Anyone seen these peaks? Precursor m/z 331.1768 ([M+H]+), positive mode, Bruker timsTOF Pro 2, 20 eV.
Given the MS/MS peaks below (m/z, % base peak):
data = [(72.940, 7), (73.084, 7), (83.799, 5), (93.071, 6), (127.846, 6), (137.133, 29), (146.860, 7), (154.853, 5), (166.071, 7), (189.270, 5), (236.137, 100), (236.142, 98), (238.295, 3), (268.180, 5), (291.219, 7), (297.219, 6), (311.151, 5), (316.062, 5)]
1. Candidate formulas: C17H22N4O3 (+1.0 ppm), C17H30O2S2 (+2.4 ppm), C16H27ClN2O3 (-4.5 ppm), C16H26O7 (+5.1 ppm), C11H24F2N4O5 (-5.9 ppm); 41 CHNOPSFCl formulas within 10 ppm
2. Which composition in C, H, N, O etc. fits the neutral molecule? C17H22N4O3
3. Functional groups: amide; methoxy; pyridine; pyrrolidine; pyrazole
4. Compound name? 3-{[(2S,4R)-1-(3-ethyl-1H-pyrazole-5-carbonyl)-4-methoxypyrrolidin-2-yl]methoxy}pyridine
5. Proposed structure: CCc1cc(C(=O)N2CC(OC)CC2COc2cccnc2)[nH]n1
